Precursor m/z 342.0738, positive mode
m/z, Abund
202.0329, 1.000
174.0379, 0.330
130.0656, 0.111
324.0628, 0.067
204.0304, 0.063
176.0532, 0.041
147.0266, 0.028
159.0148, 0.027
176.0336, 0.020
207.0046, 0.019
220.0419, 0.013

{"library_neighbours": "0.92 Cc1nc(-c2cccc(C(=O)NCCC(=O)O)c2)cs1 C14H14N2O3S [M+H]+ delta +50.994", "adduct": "[M+H]+", "candidate_formulas": "C17H15N3OS2 (+2.5 ppm), C11H17F2N3O3S2 (-4.2 ppm), C11H18Cl2FN5S (+6.2 ppm); 99 CHNOPSFCl formulas within 10 ppm", "formula": "C17H15N3OS2", "precursor_ion": "C17H16N3OS2+", "fragments": "324.0628 C17H14N3S2+, 202.0329 C11H8NOS+, 174.0379 C10H8NS+", "neutral_losses": "H2O (water) to 324.0628", "smiles": "s1cc(C(=O)Nc2nc3c(s2)CCC3)nc1-c1ccc(C)cc1", "name": "N-{4H,5H,6H-cyclopenta[d][1,3]thiazol-2-yl}-2-(4-methylphenyl)-1,3-thiazole-4-carboxamide", "instrument": "Bruker timsTOF Pro 2", "collision_energy": "40 eV", "ccs": "184.4"}
